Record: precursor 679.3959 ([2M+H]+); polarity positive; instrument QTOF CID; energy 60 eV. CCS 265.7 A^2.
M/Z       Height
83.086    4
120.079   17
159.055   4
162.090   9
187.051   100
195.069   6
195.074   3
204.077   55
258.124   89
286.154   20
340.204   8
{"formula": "C20H25N3O2", "smiles": "n1nc(-c2cccc(C(=O)N(CC3CC3)C3CCCCC3)c2)oc1C"}
